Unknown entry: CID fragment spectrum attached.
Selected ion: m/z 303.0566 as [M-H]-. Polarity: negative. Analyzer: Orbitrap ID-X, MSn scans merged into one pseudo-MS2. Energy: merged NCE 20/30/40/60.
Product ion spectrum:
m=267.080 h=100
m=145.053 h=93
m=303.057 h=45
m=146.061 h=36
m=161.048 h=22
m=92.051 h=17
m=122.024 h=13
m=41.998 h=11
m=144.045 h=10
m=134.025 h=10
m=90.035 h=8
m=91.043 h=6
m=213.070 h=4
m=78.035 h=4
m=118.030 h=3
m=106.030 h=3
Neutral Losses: ClH (hydrogen chloride) to 267.080
Formula: C12H17ClN2O3S
Smiles: CC(C)NS(=O)(=O)c1ccc(NC(=O)C(C)Cl)cc1
